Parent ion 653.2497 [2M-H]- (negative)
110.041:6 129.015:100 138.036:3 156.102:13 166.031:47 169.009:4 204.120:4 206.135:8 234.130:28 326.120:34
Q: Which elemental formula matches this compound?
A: C16H19F2NO4
Q: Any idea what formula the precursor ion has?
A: C32H37F4N2O8-
Q: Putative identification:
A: 2-{1-[2-(2,4-difluorophenoxy)acetyl]azepan-4-yl}acetic acid
Q: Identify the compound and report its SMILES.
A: C1CN(C(=O)COc2ccc(F)cc2F)CCCC1CC(=O)O
Q: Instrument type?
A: Bruker timsTOF Pro 2
Q: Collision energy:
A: 60 eV
Q: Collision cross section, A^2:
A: 242.4
